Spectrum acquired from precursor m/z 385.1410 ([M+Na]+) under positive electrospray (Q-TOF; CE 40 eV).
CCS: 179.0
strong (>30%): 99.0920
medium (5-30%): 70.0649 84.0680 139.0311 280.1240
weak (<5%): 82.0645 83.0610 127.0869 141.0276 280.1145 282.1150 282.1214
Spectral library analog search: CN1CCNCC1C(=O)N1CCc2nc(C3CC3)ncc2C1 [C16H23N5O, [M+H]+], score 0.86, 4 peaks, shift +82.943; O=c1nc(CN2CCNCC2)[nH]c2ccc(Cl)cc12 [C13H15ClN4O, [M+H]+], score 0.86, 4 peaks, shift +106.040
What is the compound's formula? C18H23ClN4O2
Any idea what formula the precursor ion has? C18H23ClN4NaO2+
Fragment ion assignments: 139.0311 C8H8Cl+, 99.0920 C5H11N2+, 84.0680 C4H8N2+, 70.0649 C4H8N+
Enter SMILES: Cc1cc(CN2CCN(C(=O)NC(C)c3cccc(Cl)c3)CC2)no1
